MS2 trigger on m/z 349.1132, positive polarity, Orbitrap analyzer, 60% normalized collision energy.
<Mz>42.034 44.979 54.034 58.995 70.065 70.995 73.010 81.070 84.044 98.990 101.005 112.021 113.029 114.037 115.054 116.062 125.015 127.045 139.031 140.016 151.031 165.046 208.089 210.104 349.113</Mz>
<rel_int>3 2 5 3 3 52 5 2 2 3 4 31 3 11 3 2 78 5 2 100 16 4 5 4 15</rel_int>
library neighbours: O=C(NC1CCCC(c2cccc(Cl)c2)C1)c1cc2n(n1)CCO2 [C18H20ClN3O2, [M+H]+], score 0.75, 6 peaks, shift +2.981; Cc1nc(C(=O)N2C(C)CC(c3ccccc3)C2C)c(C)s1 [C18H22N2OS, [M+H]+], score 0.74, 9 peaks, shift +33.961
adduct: [M+H]+
formula: C18H21ClN2OS
fragments: 140.016 C6H6NOS+, 125.015 C7H6Cl+, 112.021 C5H6NS+
diagnostic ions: 125.015 = chlorobenzyl
smiles: c1(Cl)ccc(C2CCCCN(C(=O)c3sc(C)nc3C)C2)cc1
